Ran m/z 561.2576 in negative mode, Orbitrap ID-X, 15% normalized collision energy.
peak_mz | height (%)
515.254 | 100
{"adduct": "[M+HCOO]-", "formula": "C29H35F3N2O3", "fragments": "515.254 C29H34F3N2O3-", "neutral_losses": "CH2O2 (formic acid from the adduct) to 515.254", "class": "Benzenoids > Benzene and substituted derivatives > Trifluoromethylbenzenes", "smiles": "CCc1cc(C(C)=NOCc2ccc(C3CCCCC3)c(C(F)(F)F)c2)ccc1CN1CC(C(=O)O)C1", "name": "Siponimod"}
